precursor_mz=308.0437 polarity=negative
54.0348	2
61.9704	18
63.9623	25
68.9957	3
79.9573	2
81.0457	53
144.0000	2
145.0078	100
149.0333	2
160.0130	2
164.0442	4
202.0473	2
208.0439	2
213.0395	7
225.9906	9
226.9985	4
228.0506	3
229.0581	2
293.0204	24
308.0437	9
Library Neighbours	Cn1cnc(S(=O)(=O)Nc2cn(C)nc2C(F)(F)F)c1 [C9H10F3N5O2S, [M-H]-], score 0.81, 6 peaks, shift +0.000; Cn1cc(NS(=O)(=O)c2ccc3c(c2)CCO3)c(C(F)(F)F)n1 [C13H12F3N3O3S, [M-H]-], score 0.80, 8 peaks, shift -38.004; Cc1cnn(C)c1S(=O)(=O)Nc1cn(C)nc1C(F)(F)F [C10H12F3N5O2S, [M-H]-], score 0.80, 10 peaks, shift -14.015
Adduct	[M-H]-
Candidate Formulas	C9H10F3N5O2S (+0.8 ppm), C10H14F2N3O2PS (-0.9 ppm), C13H12ClN3O4 (-2.1 ppm), C14H13ClFN3S (+2.3 ppm), C10H15NO8S (-2.8 ppm); 31 CHNOPSFCl formulas within 5 ppm
Formula	C9H10F3N5O2S
Fragments	293.0204 C8H6F3N5O2S-, 226.9985 C5H4F3N3O2S-, 225.9906 C5H3F3N3O2S-, 164.0442 C5H5F3N3-, 145.0078 C4H5N2O2S-, 81.0457 C4H5N2-, 63.9623 O2S-, 61.9704 NOS-
Groups	sulfonamide; pyrazole; trifluoromethyl
Smiles	Cn1cc(S(=O)(=O)Nc2cn(C)nc2C(F)(F)F)cn1
Instrument	Orbitrap ID-X
Collision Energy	NCE 45%
